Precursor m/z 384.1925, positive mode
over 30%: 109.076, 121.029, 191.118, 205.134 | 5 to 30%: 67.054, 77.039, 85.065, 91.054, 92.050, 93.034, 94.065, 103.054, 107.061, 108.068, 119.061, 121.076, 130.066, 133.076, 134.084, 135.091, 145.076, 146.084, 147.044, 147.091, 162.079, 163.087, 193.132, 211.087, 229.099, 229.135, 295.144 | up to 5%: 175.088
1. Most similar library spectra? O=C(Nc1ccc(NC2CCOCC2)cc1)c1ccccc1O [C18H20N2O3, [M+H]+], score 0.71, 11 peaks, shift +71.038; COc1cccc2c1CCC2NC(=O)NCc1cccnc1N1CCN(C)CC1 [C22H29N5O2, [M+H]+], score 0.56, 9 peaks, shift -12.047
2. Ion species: [M+H]+
3. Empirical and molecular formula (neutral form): C21H25N3O4
4. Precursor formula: C21H26N3O4+
5. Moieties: amide, aniline nitrogen, benzene ring
6. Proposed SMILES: NC(=O)c1ccccc1OCCC(=O)Nc1ccc(NC2CCOCC2)cc1
7. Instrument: Bruker timsTOF Pro 2
8. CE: 60 eV
9. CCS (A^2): 203.1
